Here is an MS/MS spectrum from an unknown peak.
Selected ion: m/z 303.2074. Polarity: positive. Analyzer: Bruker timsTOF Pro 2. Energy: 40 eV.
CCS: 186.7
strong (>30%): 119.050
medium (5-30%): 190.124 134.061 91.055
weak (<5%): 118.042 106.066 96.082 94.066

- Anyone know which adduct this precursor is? [M+H]+
- What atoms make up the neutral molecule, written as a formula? C18H26N2O2
- Substructures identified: amide; alcohol; tertiary amine; benzene ring; pyrrolidine
- SMILES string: c1cc(CN2CC(O)C3(CC3)C2)cc(C(=O)NCC(C)C)c1
